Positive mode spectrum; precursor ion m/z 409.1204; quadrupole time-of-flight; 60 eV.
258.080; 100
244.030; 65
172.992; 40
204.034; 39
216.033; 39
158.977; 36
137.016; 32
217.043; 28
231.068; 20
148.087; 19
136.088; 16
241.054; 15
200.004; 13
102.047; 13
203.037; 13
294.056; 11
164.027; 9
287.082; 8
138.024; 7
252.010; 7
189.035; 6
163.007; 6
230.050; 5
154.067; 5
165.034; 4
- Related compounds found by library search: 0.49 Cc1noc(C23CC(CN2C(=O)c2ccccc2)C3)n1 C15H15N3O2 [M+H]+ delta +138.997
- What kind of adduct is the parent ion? [M+H]+
- Provide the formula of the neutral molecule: C19H22Cl2N4O2
- What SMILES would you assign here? O=C(Nc1cc2n(n1)CCCC2)C(c1ccc(Cl)cc1Cl)N1CCOCC1
